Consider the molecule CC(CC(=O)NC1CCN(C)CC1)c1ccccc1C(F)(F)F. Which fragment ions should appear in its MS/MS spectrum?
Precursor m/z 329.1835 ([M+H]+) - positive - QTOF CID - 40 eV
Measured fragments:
70.066, 0.04; 96.081, 0.04; 98.097, 1.00; 115.124, 0.05; 133.046, 0.11; 147.061, 0.07; 153.052, 0.40; 159.043, 0.29; 167.068, 0.05; 173.058, 0.54; 187.074, 0.03; 298.143, 0.08; 329.185, 0.07
CCS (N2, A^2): 169.1
